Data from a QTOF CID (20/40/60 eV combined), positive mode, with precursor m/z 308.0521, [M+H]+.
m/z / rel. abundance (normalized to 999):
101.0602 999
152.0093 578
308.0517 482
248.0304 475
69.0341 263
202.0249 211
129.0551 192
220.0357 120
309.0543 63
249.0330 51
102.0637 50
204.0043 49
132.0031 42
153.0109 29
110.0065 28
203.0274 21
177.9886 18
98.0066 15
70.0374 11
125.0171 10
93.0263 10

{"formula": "C10H11F2N3O4S", "smiles": "C(F)(F)c1nnc(NC(=O)C2CCC(C(=O)OC)O2)s1"}
